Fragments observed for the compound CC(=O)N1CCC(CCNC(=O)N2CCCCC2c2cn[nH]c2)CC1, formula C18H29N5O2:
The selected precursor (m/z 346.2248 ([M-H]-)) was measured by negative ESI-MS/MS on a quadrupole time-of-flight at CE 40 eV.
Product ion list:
106.055 9
133.077 17
150.104 67
176.083 100
